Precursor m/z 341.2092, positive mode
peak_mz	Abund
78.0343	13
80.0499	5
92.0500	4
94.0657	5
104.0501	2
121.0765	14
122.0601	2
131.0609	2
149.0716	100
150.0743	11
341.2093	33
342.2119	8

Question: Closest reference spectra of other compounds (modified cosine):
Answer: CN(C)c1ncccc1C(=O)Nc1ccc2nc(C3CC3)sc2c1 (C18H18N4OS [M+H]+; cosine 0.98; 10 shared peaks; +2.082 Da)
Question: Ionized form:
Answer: [M+H]+
Question: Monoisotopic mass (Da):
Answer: 340.2012
Question: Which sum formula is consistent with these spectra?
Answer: C18H24N6O
Question: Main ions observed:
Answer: 149.0716 C8H9N2O+; 121.0765 C7H9N2+; 78.0343 C5H4N+
Question: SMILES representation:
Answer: Cc1ccc(NC2CCN(C(=O)c3cccnc3N(C)C)CC2)nn1
Question: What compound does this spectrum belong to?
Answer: N-{1-[2-(dimethylamino)pyridine-3-carbonyl]piperidin-4-yl}-6-methylpyridazin-3-amine
Question: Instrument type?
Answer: Bruker timsTOF Pro 2
Question: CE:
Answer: 20/40/60 eV combined
Question: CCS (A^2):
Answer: 173.9
